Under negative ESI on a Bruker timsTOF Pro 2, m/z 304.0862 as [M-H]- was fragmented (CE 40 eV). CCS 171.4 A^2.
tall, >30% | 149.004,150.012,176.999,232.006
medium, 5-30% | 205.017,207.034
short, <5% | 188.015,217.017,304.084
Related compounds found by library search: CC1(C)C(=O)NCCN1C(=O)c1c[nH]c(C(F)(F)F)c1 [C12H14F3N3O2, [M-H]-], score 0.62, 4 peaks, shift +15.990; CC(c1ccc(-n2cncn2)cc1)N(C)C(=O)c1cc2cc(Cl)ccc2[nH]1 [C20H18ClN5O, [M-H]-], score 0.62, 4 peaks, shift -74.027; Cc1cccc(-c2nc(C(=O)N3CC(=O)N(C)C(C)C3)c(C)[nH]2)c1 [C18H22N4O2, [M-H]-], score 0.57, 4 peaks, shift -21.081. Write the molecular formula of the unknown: C15H16ClN3O2. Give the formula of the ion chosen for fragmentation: C15H15ClN3O2-. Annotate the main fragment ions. 232.006 C11H5ClN2O2-, 205.017 C10H6ClN2O-, 176.999 C9H4ClNO-, 150.012 C8H5ClN-, 149.004 C8H4ClN-. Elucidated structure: CN1CCCN(C(=O)c2cc3cc(Cl)ccc3[nH]2)CC1=O.
